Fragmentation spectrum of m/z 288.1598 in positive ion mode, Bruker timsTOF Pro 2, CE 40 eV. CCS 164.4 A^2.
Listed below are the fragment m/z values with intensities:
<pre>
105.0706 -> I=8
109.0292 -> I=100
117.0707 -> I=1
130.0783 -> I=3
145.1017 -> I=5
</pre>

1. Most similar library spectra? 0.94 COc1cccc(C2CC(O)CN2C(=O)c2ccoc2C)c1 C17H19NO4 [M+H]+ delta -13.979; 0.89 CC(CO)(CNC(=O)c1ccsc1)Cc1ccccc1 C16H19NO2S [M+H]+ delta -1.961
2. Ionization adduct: [M+H]+
3. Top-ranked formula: C17H21NO3
4. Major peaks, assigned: 145.1017 C11H13+; 109.0292 C6H5O2+; 105.0706 C8H9+
5. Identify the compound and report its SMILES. Cc1ccc(CC(CO)CNC(=O)c2ccoc2C)cc1
6. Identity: N-{3-hydroxy-2-[(4-methylphenyl)methyl]propyl}-2-methylfuran-3-carboxamide
